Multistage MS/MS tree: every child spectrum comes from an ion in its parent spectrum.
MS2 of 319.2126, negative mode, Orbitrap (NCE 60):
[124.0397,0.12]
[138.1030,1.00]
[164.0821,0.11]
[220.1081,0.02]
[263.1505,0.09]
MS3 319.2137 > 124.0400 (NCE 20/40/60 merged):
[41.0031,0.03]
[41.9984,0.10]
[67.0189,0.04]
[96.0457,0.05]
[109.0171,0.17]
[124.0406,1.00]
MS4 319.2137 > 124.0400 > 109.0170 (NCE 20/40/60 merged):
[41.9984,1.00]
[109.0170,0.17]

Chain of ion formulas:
C17H27N4O2- -(C11H21N3)-> C6H6NO2- -(CH3)-> C5H3NO2-
Selected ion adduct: [M-H]-. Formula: C17H28N4O2. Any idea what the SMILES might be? CN1CC(C(=O)Nc2cc(C(C)(C)C)nn2C(C)(C)C)CC1=O.
